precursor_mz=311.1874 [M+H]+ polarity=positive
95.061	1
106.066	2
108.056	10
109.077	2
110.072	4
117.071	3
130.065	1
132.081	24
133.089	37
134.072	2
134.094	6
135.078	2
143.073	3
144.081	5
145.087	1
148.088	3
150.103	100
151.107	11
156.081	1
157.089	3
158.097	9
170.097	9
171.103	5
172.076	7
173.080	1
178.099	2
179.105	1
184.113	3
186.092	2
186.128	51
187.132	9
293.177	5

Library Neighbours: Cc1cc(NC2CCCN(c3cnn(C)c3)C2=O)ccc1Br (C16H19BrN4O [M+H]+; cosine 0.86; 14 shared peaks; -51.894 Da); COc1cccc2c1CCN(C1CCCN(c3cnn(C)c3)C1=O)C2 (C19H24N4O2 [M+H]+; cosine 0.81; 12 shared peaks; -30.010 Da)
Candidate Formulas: C18H22N4O (+2.5 ppm), C17H27ClN2O (-3.4 ppm), C10H26N6O3S (+4.6 ppm), C13H28FN2O3P (-6.6 ppm), C11H19FN10 (+7.4 ppm); 23 CHNOPSFCl formulas within 10 ppm
Formula: C18H22N4O
Fragments: 186.128 C13H16N+, 172.076 C11H10NO+, 170.097 C12H12N+, 158.097 C11H12N+, 150.103 C8H12N3+, 133.089 C9H11N+, 132.081 C9H10N+, 108.056 C5H6N3+
Groups: lactam, aniline nitrogen, benzene ring, pyrazole
Smiles: Cn1cc(N2CCCC(Nc3ccc4c(c3)CCC4)C2=O)cn1
Instrument: Bruker timsTOF Pro 2
Collision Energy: 40 eV
Ccs: 182.3
